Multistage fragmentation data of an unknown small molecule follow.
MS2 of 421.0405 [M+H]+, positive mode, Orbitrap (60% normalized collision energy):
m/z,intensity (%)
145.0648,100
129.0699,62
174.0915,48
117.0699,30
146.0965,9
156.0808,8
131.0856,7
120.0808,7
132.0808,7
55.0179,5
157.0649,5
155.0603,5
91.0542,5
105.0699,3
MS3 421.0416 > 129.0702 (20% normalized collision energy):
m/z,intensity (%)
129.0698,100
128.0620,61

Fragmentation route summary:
C18H18IN2O2+ -(C8H9IN2O2)-> C10H9+
{"formula": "C18H17IN2O2", "smiles": "O=C(CN1CC(c2ccccc2)CC1=O)Nc1ccccc1I"}
